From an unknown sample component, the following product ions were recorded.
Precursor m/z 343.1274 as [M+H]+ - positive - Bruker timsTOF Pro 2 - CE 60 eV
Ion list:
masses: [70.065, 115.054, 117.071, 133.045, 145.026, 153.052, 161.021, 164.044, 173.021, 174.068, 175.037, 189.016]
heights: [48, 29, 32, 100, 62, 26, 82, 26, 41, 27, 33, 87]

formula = C16H17F3N2O3
smiles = C(=C)COc1ccc(C(F)(F)F)cc1C(=O)NC1CCC(=O)NC1
